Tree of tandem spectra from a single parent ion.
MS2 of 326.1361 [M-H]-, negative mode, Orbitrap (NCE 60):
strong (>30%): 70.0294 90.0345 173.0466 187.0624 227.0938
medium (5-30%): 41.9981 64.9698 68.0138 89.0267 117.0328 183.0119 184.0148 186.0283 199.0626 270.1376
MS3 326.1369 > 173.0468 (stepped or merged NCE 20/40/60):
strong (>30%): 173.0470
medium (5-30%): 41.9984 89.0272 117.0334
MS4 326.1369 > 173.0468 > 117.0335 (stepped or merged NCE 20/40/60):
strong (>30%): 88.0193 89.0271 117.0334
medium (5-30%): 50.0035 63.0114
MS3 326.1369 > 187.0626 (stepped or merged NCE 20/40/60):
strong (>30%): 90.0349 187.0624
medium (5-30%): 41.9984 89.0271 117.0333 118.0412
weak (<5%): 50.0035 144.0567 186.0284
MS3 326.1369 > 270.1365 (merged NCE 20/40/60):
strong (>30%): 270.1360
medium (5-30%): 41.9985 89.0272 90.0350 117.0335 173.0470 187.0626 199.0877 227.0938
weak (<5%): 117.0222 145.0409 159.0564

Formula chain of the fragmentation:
C15H16N7O2- -(C7H11N3O)-> C8H5N4O- -(C2H2NO)-> C6H3N3-
C15H16N7O2- -(C6H9N3O)-> C9H7N4O-
C15H16N7O2- -(CN2O)-> C14H16N5O-
1. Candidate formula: C15H17N7O2
2. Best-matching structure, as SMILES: O=C(c1ccc2n[nH]nc2c1)N1CCCC(n2cc(CO)nn2)C1
